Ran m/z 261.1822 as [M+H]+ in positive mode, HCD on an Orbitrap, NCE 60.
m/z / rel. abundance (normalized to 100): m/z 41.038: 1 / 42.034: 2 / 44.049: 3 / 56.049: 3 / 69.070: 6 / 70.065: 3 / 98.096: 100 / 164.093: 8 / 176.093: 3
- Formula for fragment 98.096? C6H12N+
- How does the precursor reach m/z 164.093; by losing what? C6H11N
- Empirical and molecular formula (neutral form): C13H20N6
- Can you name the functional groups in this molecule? secondary amine; aniline nitrogen; piperidine; pyrazole; pyrimidine
- What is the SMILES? C1CC(CN(C)c2ncnc3c2cnn3C)CCN1
